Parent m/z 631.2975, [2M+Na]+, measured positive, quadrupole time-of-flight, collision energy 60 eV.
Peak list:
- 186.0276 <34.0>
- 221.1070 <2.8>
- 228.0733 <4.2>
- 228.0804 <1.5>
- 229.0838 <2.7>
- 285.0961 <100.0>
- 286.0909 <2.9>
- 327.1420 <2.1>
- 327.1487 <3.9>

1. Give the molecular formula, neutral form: C15H20N4O3
2. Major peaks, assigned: 285.0961 C12H14N4NaO3+, 186.0276 C7H5N3NaO2+
3. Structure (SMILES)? CC(=O)NC(C)(C)c1noc(-c2cccnc2OC(C)C)n1
